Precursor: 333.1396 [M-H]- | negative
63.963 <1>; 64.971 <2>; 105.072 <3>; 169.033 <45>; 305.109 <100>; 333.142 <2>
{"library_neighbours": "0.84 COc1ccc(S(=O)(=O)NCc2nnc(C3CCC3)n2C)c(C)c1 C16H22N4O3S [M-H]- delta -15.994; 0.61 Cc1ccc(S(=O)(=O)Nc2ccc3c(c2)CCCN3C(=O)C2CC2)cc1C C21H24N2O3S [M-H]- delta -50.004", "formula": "C16H22N4O2S", "name": "N-[(5-cyclobutyl-4-methyl-4H-1,2,4-triazol-3-yl)methyl]-3-ethylbenzene-1-sulfonamide", "smiles": "CCc1cccc(S(=O)(=O)NCc2nnc(C3CCC3)n2C)c1", "instrument": "Bruker timsTOF Pro 2", "collision_energy": "40 eV", "ccs": "185.8"}
